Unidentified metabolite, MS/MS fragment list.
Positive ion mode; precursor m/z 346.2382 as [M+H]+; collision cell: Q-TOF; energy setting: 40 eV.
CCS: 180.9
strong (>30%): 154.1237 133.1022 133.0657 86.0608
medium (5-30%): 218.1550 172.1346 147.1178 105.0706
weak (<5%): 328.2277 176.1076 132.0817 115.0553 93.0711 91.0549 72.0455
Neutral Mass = 345.2304
Precursor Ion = C21H32NO3+
Formula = C21H31NO3
Groups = amide; alcohol; benzene ring; morpholine
Smiles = CC(C)c1ccc(CCC(=O)N2CCOCC2C2CCCC2O)cc1
